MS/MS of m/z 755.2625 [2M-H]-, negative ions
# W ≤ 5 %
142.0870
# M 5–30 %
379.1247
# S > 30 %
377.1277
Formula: C19H23ClN2O4
Smiles: CN1C(=O)CC(C(=O)NC2CCC(C(=O)O)CC2)C1c1cccc(Cl)c1
Instrument: Bruker timsTOF Pro 2
Collision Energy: 20/40/60 eV combined
Ccs: 270.6
